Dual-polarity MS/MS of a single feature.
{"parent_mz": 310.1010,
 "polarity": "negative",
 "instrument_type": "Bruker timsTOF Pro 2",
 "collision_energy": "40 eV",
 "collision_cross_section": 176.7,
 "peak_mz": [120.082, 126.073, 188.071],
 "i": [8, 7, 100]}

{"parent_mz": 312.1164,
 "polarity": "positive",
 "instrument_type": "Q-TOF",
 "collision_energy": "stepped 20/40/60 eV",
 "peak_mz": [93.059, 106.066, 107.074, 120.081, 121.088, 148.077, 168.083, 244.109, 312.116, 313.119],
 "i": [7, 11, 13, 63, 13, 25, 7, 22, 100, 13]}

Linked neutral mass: 311.1083 from 310.1010 as [M-H]-, 311.1091 from 312.1164 as [M+H]+
Q: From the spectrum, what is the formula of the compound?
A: C14H15F2N3O3
Q: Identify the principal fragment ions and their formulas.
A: from the [M-H]- precursor, 120.082 C8H10N-
Q: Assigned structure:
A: Cc1cncc(CCC(=O)Nc2c(OC(F)F)noc2C)c1
